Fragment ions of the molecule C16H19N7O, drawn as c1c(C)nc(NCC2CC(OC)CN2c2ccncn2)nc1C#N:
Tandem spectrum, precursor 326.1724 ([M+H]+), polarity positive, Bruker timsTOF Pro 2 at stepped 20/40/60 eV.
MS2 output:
- large [above 30% of base peak]: 326.173 [C16H20N7O+]
- medium [5-30%]: 108.056 [C5H6N3+] 120.056 [C6H6N3+] 147.069 152.082 [C7H10N3O+] 160.088 [C9H10N3+] 173.083 [C9H9N4+] 192.114 [C10H14N3O+] 199.098 [C11H11N4+]
- small [below 5%]: 82.066 [C5H8N+] 137.059 158.077
